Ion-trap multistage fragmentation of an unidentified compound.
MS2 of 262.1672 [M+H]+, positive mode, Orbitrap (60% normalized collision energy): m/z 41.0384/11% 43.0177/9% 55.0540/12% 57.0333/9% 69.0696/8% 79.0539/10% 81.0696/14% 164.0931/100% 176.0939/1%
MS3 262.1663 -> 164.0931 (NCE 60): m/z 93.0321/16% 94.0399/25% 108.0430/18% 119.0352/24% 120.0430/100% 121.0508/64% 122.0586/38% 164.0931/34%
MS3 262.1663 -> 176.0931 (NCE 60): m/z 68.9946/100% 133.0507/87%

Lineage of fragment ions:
C13H20N5O+ -(C6H10O)-> C7H10N5+
C13H20N5O+ -(C5H10O)-> C8H10N5+
formula	C13H19N5O
smiles	CN(C)c1ncnc2c1ncn2CC1CCCOC1
